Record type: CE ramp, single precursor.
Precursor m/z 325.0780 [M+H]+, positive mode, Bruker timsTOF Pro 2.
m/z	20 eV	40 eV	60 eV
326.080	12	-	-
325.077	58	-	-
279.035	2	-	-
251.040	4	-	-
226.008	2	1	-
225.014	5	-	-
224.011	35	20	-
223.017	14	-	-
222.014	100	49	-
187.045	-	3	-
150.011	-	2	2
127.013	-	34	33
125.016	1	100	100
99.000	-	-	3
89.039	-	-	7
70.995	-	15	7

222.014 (C11H9ClNS+) dominates at low energy and 125.016 (C7H6Cl+) at high energy.
fragments	222.014 C11H9ClNS+; 125.016 C7H6Cl+
formula	C15H17ClN2O2S
smiles	C(NC(=O)COCC)c1csc(Cc2ccc(Cl)cc2)n1
